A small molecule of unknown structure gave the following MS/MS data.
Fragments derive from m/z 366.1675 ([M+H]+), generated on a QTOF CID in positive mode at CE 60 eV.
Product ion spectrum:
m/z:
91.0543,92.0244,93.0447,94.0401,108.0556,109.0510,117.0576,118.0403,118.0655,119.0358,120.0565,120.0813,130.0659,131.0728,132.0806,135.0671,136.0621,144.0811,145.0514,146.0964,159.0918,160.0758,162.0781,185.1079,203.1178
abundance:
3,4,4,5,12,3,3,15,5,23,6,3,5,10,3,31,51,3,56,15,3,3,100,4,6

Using [M+H]+, the arithmetic 366.1675 - 1.0073 gives 365.1602 Da for M.
A 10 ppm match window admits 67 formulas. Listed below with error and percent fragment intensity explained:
C18H19N7O2 +0.5 ppm, 100%
C15H20FN7O3 -2.6 ppm, 100%
C16H24N5O3P -4.0 ppm, 100%
C17H23N3O6 +4.2 ppm, 100%
Explained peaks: C18H19N7O2 ties C17H23N3O6. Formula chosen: C18H19N7O2 (+0.5 ppm, RDBE 13).
Key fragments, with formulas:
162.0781 C7H8N5+, loss of C11H12N2O2
146.0964 C10H12N+, loss of C8H8N6O2
145.0514 C7H5N4+, loss of C11H15N3O2
136.0621 C5H6N5+, loss of C13H14N2O2; protonated adenine
119.0358 C5H3N4+, loss of C13H17N3O2
The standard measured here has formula C18H19N7O2 and structure CC(C(=O)Nc1ccc2c(c1)CCN(C)C2=O)n1cnc2c(N)ncnc21.
